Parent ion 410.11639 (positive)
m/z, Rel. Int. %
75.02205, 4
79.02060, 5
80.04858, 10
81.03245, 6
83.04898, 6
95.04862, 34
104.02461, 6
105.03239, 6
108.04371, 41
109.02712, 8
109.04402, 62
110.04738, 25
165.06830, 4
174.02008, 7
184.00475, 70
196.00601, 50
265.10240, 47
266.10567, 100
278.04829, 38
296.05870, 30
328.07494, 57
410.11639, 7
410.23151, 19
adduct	[M+H]+
neutral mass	409.1096
formula	C21H19N3O4S
fragments	328.07494 C16H14N3O3S+; 108.04371 C6H6NO+; 95.04862 C6H7O+; 83.04898 C5H7O+
smiles	Cc1ccc(-c2noc(-c3cccc(S(=O)(=O)NCc4ccc(C)o4)c3)n2)cc1
name	N-[(5-METHYLFURAN-2-YL)METHYL]-3-[3-(4-METHYLPHENYL)-1,2,4-OXADIAZOL-5-YL]BENZENE-1-SULFONAMIDE
instrument	Orbitrap ID-X
collision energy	NCE 15/20/60 merged
